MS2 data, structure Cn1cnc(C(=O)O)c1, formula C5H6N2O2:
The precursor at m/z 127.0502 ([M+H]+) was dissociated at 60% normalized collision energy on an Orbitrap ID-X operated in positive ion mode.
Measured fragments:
strong (>30%): 42.0337 54.0337 81.0445 [C4H5N2+] 127.0500 [C5H7N2O2+]
medium (5-30%): 52.0180 [C3H2N+] 66.0210 [C3H2N2+] 68.0128 109.0396 [C5H5N2O+]
weak (<5%): 40.0181
